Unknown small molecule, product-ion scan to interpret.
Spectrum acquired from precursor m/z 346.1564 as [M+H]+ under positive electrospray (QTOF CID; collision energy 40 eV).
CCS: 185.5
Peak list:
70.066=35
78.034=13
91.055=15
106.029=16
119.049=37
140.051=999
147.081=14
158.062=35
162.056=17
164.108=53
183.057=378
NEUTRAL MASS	345.1489
FRAGMENTS	183.057 C8H8FN2O2+, 164.108 C10H14NO+, 140.051 C7H7FNO+, 119.049 C8H7O+, 70.066 C4H8N+
DIAGNOSTIC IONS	70.066 = pyrrolinium (proline/pyrrolidine immonium)
FORMULA	C18H20FN3O3
RDBE	10
GROUPS	methoxy; urea; benzene ring; pyridine; pyrrolidine; aryl fluoride
SMILES	C(=O)(NCc1nccc(OC)c1F)N1CCC(Oc2ccccc2)C1
